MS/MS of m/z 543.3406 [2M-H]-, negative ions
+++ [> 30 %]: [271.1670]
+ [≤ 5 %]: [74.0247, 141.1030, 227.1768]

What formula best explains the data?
C13H24N2O4
Which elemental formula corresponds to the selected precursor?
C26H47N4O8-
Structure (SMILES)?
CC1CN(C(C(=O)NCC(=O)O)C(C)C)CC(C)O1
Assigned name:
2-[2-(2,6-dimethylmorpholin-4-yl)-3-methylbutanamido]acetic acid
MS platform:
Bruker timsTOF Pro 2
Collision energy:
40 eV
Collision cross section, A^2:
239.3
